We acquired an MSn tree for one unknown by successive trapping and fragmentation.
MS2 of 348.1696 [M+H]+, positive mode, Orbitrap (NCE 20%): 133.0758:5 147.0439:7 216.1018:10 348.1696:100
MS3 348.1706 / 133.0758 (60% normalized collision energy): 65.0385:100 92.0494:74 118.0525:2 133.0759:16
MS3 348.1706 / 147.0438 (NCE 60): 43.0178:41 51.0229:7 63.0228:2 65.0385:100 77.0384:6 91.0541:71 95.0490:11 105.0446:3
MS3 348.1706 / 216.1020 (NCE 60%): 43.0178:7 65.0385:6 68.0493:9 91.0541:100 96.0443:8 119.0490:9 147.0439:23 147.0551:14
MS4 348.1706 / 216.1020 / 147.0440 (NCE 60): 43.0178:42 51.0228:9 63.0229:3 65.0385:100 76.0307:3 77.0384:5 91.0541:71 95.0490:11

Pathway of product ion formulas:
C21H22N3O2+, minus C13H13NO2 gives C8H9N2+
C21H22N3O2+, minus C12H15N3 gives C9H7O2+
C21H22N3O2+, minus C8H8N2 gives C13H14NO2+, minus C4H7N gives C9H7O2+
formula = C21H21N3O2
smiles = CC(=O)c1ccc(C(=O)N2CCC(n3c(C)nc4ccccc43)C2)cc1
